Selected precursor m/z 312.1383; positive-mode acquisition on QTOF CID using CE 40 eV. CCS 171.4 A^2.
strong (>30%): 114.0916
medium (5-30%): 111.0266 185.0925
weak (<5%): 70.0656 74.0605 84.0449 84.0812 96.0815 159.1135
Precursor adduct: [M+H]+. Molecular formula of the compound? C14H21N3O3S. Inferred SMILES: CC1CN(CC(=O)NC(=O)NCCc2cccs2)CCO1.
